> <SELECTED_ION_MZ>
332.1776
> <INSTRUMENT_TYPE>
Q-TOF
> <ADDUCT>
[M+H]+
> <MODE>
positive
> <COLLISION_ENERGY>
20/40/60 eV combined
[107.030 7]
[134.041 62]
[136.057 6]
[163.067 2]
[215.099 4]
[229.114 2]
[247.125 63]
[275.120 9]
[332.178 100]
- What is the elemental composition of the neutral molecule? C18H22FN3O2
- Formula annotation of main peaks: 275.120 C15H16FN2O2+; 247.125 C14H16FN2O+; 134.041 C8H5FN+
- Compound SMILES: N#Cc1cc(F)ccc1CN1CCC(C(O)C(=O)NC2CC2)CC1
- What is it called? 2-{1-[(2-cyano-4-fluorophenyl)methyl]piperidin-4-yl}-N-cyclopropyl-2-hydroxyacetamide
